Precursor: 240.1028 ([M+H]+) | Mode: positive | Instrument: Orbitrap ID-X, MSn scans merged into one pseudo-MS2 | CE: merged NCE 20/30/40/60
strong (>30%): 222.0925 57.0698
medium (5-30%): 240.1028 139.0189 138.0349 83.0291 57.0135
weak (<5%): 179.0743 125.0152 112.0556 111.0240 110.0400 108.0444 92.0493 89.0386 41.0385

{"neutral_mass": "239.0958", "formula": "C12H14FNO3", "fragments": "222.0925 C12H13FNO2+; 139.0189 C7H4FO2+; 138.0349 C7H5FNO+; 57.0698 C4H9+", "rdbe": "6", "smiles": "CC(C)(C)C(=O)Nc1ccc(F)c(C(=O)O)c1"}
